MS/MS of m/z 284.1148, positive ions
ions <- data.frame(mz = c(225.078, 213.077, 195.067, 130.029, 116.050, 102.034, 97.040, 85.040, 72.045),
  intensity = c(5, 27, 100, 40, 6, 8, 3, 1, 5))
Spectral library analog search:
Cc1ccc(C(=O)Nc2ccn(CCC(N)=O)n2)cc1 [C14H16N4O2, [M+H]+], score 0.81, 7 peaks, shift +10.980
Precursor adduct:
[M+H]+
exact_mass_neutral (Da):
283.1069
Formulas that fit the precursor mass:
C11H14FN5O3 (-1.9 ppm), C14H13N5O2 (+2.1 ppm), C11H17ClF3N3 (+4.3 ppm), C9H14ClN9 (+5.1 ppm), C9H19FN3O4P (-7.8 ppm); 21 CHNOPSFCl formulas within 10 ppm
Identify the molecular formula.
C14H13N5O2
Q: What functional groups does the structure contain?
amide; nitrile; benzene ring; pyrazole
Please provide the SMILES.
N#Cc1ccc(C(=O)Nc2ccn(CCC(N)=O)n2)cc1
Instrument:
Bruker timsTOF Pro 2
CE:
40 eV
CCS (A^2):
171.2
